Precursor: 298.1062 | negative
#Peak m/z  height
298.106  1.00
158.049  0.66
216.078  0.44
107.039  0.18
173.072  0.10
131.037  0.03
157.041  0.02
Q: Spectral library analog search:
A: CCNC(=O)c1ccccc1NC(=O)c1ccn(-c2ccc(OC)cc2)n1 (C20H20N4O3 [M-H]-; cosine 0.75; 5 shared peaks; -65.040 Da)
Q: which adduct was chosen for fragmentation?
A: [M-H]-
Q: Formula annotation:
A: C13H13N7O2
Q: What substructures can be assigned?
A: amide, methoxy, benzene ring, pyrazole
Q: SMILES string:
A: O(C)c1ccc(-n2ccc(C(=O)NCc3nnn[nH]3)n2)cc1
Q: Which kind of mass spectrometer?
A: Bruker timsTOF Pro 2
Q: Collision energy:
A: stepped 20/40/60 eV
Q: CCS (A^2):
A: 183.2
